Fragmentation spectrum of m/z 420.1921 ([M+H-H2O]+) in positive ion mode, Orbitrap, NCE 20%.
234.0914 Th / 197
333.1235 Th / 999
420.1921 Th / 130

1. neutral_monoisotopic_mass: 437.1951
2. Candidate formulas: C24H27N3O5 (+0.7 ppm), C17H32F5N3S2 (-0.9 ppm), C13H31F3N7O2PS (+1.0 ppm), C21H28FN3O6 (-1.9 ppm), C15H34Cl2FN5O4 (-4.1 ppm); 71 CHNOPSFCl formulas within 5 ppm
3. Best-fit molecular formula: C24H27N3O5
4. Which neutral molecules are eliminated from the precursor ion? C4H9NO (morpholine) to 333.1235
5. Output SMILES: CC(O)C(NC(=O)c1ccc(C#Cc2ccc(CN3CCOCC3)cc2)cc1)C(=O)NO
